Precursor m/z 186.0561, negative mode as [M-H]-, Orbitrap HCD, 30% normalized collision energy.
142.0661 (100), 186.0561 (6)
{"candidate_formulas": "C11H9NO2 (+0.3 ppm), C6H12F3NS (-4.7 ppm), C6H10ClN5 (+4.8 ppm)", "formula": "C11H9NO2", "rdbe": "8", "smiles": "O=C(O)C=Cc1c[nH]c2ccccc12", "name": "3-Indoleacrylic acid", "main_genus": "Chondria"}
